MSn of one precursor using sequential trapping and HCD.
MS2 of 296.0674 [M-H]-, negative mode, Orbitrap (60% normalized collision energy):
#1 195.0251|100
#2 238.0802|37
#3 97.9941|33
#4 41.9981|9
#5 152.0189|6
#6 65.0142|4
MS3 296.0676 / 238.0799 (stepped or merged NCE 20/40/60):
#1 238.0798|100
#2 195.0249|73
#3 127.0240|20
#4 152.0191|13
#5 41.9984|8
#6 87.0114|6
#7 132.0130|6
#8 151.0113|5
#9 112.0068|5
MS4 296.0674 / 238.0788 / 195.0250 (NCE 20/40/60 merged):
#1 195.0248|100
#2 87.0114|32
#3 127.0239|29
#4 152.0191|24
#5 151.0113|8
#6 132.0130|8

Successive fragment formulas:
C13H12F2N3OS-, minus C2H2S gives C11H10F2N3O-
{"formula": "C13H13F2N3OS", "name": "3,5-difluoro-4-(propylamino)-N-(1,3-thiazol-2-yl)benzamide", "smiles": "CCCNc1c(F)cc(C(=O)Nc2nccs2)cc1F"}
